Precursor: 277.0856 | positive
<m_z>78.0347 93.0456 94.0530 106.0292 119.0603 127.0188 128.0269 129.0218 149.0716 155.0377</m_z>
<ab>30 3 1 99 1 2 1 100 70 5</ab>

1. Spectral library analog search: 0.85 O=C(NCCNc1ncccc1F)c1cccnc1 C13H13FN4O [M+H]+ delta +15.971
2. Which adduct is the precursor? [M+H]+
3. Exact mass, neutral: 276.0778
4. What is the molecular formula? C13H13ClN4O
5. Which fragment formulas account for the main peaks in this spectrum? 149.0716 C8H9N2O+; 129.0218 C5H6ClN2+; 106.0292 C6H4NO+
6. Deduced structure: n1ccc(NCCNC(=O)c2cccnc2)c(Cl)c1
7. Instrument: Bruker timsTOF Pro 2
8. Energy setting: 40 eV
9. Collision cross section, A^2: 165.2
